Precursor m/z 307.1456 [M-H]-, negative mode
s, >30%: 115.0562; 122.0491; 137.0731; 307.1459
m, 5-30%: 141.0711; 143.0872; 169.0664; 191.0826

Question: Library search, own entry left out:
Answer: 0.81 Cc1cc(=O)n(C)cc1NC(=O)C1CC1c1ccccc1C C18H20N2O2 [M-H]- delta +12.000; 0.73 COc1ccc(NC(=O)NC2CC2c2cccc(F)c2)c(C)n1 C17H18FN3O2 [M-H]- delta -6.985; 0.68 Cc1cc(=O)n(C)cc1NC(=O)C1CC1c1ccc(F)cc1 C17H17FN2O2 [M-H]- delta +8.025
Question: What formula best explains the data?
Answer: C19H20N2O2
Question: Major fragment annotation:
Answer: 169.0664 C12H9O-, 141.0711 C11H9-, 137.0731 C7H9N2O-, 122.0491 C6H6N2O-, 115.0562 C9H7-
Question: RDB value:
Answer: 11
Question: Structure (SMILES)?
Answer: Cc1cc(=O)n(C)cc1NC(=O)C1CC12CCc1ccccc12
Question: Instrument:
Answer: Bruker timsTOF Pro 2
Question: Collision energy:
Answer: 20/40/60 eV combined
Question: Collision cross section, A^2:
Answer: 182.7
